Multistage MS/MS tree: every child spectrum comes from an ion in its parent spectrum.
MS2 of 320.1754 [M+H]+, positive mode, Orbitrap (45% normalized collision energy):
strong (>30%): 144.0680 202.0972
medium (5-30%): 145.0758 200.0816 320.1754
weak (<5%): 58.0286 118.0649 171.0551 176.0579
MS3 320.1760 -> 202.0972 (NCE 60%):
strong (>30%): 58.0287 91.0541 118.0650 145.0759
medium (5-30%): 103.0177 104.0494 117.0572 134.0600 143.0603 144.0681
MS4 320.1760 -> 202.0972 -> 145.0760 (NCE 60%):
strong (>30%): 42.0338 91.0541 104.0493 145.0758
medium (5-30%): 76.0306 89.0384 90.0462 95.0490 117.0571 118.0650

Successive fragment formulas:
C20H22N3O+ -(C9H10)-> C11H12N3O+ -(C2H3NO)-> C9H9N2+
Question: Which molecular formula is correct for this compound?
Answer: C20H21N3O
Question: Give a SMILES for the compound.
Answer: Cc1ccc(C(C)N(C)C(=O)c2ccc(-n3ccnc3)cc2)cc1
